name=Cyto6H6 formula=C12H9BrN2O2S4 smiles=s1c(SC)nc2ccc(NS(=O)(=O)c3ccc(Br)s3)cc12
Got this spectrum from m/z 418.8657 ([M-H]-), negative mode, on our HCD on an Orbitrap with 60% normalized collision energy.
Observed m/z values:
57.9751 = 10, 78.9183 = 15 [Br-], 94.9828 = 4, 160.9057 = 100 [C4H2BrS-], 224.8674 = 31 [C4H2BrO2S2-], 226.9733 = 3, 227.9812 = 4, 232.9422 = 5, 258.9452 = 7 [C11H3N2S3-], 259.9531 = 17 [C11H4N2S3-], 312.8685 = 9, 339.8794 = 5
